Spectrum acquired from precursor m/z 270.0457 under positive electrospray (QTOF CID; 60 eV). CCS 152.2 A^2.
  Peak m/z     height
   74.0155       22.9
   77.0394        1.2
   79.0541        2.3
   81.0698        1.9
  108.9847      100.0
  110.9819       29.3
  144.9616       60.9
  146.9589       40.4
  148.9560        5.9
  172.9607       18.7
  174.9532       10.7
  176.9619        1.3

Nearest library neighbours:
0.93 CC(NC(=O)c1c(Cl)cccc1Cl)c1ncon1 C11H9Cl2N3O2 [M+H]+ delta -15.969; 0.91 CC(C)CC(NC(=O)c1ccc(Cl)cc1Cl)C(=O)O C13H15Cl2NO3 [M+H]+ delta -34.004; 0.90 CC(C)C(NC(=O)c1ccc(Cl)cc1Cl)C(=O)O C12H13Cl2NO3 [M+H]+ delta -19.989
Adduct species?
[M+H-H2O]+
Formula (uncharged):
C13H15Cl2NO2
Which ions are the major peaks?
144.9616 C6H3Cl2+, 108.9847 C6H2Cl+, 74.0155 C6H2+
What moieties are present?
amide, alcohol, benzene ring, aryl chloride
Which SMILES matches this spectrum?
CC(O)(CNC(=O)c1c(Cl)cccc1Cl)C1CC1
